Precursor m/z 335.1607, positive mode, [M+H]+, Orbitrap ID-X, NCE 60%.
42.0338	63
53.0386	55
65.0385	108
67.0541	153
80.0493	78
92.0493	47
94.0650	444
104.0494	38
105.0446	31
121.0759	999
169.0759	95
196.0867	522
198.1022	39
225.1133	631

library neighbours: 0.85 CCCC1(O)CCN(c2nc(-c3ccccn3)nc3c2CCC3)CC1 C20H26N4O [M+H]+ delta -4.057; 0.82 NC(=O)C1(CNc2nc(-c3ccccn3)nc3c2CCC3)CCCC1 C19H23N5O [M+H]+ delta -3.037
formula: C18H18N6O
fragments: 225.1133 C13H13N4+; 198.1022 C12H12N3+; 196.0867 C12H10N3+; 121.0759 C7H9N2+; 105.0446 C6H5N2+; 104.0494 C7H6N+; 80.0493 C5H6N+
smiles: c1cncc(-c2nc3c(c(NCc4nc(C5CC5)no4)n2)CCC3)c1
